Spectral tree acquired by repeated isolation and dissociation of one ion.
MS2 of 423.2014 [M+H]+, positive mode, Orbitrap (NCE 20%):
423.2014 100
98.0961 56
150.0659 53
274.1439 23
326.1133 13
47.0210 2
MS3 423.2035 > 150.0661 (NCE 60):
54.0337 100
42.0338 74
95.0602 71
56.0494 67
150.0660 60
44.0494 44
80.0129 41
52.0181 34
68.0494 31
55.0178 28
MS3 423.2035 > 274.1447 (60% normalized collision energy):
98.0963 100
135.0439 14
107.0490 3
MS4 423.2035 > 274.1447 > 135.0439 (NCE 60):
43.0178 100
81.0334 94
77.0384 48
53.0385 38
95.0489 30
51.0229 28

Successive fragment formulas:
C23H27N4O4+ -(C16H19NO3)-> C7H8N3O+
C23H27N4O4+ -(C7H7N3O)-> C16H20NO3+ -(C8H13NO)-> C8H7O2+
1. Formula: C23H26N4O4
2. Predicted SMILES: Cc1cn2nc(OCC3CCN(C(=O)CC4COc5ccccc5O4)CC3)ccc2n1
